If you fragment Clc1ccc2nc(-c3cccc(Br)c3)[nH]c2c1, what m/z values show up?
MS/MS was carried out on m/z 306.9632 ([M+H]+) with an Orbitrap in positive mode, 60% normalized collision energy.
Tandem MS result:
mz,intensity
228.045,100
227.037,19
193.076,15
126.010,11
306.963,10
99.000,9
271.994,6
192.068,4
90.034,3
166.065,3
